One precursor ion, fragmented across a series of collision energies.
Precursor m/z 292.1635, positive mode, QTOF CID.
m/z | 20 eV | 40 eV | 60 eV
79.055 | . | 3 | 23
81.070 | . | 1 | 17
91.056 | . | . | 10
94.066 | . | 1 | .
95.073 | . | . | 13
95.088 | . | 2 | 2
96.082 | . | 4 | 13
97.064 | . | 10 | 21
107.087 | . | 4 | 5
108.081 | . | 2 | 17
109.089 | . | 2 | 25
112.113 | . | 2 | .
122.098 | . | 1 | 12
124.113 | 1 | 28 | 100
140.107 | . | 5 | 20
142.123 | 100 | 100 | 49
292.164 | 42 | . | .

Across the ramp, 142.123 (C8H16NO+) is the base peak at the low end and 124.113 (C8H14N+) at the high end.
{"adduct": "[M+H]+", "formula": "C13H20F3N3O", "smiles": "CC(O)C1CCN(Cc2nccn2CC(F)(F)F)CC1"}
